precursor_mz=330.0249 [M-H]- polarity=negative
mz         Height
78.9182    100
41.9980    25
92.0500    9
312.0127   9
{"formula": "C15H14BrN3O", "groups": "amide; benzene ring; pyridine; aryl bromide", "smiles": "CC(=NNC(=O)c1ccc(C)nc1)c1ccc(Br)cc1", "instrument": "Orbitrap ID-X", "collision_energy": "60% (normalized)"}
